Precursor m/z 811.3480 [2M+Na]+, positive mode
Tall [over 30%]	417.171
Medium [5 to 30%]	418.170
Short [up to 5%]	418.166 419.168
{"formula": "C22H23FN4O2", "instrument": "Bruker timsTOF Pro 2", "collision_energy": "20 eV", "ccs": "296.8"}
